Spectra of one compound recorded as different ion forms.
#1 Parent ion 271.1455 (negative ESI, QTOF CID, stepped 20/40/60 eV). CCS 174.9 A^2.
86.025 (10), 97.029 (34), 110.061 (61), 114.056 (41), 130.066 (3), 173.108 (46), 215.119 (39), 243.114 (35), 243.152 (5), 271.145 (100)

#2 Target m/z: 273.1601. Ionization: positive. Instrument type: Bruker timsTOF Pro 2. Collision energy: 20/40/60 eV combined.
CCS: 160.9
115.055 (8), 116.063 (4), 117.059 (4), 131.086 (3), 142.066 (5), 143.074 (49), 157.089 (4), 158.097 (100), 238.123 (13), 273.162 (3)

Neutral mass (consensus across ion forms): 272.1528 from 271.1455 as [M-H]-; 272.1528 from 273.1601 as [M+H]+
formula	C16H20N2O2
fragments	from the [M+H]+ precursor, 238.123 C16H16NO+; 158.097 C11H12N+; 143.074 C10H9N+; 142.066 C10H8N+; 115.055 C9H7+
smiles	N(CCc1c[nH]c2c(C)cccc12)C(=O)C1(O)CCC1
